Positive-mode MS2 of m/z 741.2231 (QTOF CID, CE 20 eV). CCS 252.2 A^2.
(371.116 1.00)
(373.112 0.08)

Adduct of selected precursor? [2M+H]+
Formula: C16H17F3N4OS
